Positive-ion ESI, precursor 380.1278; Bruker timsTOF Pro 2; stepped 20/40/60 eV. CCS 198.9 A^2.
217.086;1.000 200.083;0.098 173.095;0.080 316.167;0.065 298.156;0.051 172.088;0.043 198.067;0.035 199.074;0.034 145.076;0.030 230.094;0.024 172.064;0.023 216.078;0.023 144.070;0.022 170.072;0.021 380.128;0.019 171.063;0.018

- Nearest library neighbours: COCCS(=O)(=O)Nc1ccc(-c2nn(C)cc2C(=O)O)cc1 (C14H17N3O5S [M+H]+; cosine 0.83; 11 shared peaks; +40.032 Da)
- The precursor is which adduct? [M+H]+
- Formula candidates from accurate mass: C17H21N3O5S (+0.9 ppm), C16H23ClFNO6 (+1.9 ppm), C18H23ClN3O2P (-2.9 ppm), C20H20F3NOS (-3.3 ppm); 120 CHNOPSFCl formulas within 10 ppm
- Determine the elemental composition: C17H21N3O5S
- Formula, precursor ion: C17H22N3O5S+
- Which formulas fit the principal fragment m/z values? 200.083 C11H10N3O+, 198.067 C11H8N3O+, 172.088 C10H10N3+
- Functional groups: carboxylic acid; aniline nitrogen; sulfonamide; benzene ring; pyrazole
- Output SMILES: c1(-c2nn(C)cc2C(=O)O)ccc(NS(=O)(=O)CC2CCCCO2)cc1
